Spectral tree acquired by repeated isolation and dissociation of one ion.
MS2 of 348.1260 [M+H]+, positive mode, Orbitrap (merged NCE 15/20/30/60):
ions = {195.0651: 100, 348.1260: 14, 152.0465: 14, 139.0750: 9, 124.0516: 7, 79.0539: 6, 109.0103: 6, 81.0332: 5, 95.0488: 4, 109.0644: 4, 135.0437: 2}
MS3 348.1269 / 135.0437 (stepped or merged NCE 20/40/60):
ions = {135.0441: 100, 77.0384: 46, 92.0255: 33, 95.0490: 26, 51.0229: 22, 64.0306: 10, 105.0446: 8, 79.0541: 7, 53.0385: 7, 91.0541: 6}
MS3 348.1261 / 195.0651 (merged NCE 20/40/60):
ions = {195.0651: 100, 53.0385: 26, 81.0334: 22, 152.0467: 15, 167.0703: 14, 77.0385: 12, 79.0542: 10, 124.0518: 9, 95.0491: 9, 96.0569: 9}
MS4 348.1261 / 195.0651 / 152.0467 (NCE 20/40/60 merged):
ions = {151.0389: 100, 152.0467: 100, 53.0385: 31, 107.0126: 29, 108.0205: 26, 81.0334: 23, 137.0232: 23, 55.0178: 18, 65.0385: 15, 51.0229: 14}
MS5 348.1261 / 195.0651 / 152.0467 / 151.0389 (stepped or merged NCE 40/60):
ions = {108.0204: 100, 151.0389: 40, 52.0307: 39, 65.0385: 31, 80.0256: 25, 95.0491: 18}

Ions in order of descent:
C18H22NO4S+, minus C10H15NO2S gives C8H7O2+
C18H22NO4S+, minus C8H11NS gives C10H11O4+, minus C2H3O gives C8H8O3+, minus H gives C8H7O3+
Question: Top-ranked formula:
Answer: C18H21NO4S
Question: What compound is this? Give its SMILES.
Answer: COc1cc(C(=O)NCC2(c3cccs3)CC2)cc(OC)c1OC
